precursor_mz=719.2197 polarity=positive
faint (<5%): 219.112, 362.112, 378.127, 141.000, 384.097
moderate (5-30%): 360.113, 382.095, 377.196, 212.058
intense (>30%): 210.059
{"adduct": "[2M+H]+", "neutral_mass": "359.1052", "formula": "C16H17N5O3S", "fragments": "360.113 C16H18N5O3S+", "smiles": "Cc1cc(-c2noc(C3CCCN3S(=O)(=O)c3ccccc3)n2)n[nH]1", "instrument": "Bruker timsTOF Pro 2", "collision_energy": "40 eV", "ccs": "266.9"}
